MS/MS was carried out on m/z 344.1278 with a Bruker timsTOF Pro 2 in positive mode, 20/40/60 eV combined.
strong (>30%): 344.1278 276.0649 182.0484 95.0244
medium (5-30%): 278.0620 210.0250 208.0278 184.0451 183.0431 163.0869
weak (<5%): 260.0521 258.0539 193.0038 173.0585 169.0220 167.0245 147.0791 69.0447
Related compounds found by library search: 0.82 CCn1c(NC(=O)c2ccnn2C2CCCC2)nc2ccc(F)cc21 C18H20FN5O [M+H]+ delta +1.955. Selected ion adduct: [M+H]+. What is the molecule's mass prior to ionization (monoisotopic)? 343.1200. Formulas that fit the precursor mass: C14H27ClFNOS2 (-0.4 ppm), C17H18ClN5O (+1.6 ppm), C17H26ClNS2 (+2.9 ppm), C12H26NO6PS (-3.9 ppm), C12H15F6N5 (-7.7 ppm); 69 CHNOPSFCl formulas within 10 ppm. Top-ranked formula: C17H18ClN5O. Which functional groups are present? amide; benzene ring; imidazole; pyrazole; aryl chloride. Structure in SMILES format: Cn1c(NC(=O)c2ccnn2C2CCCC2)nc2cc(Cl)ccc21. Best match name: N-(5-chloro-1-methyl-1H-1,3-benzodiazol-2-yl)-1-cyclopentyl-1H-pyrazole-5-carboxamide.
